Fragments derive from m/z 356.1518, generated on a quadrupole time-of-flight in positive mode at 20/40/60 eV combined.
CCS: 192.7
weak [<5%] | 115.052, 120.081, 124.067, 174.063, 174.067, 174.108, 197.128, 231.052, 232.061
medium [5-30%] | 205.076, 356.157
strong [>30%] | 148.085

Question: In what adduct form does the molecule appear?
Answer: [M+Na]+
Question: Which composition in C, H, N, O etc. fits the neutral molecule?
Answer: C16H23N5OS
Question: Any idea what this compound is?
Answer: 3-(6-ethyl-4,5,6,7-tetrahydro-1,3-benzothiazol-2-yl)-1-[2-(1-methyl-1H-pyrazol-3-yl)ethyl]urea
Question: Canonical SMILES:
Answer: C1CC(CC)Cc2sc(NC(=O)NCCc3ccn(C)n3)nc21
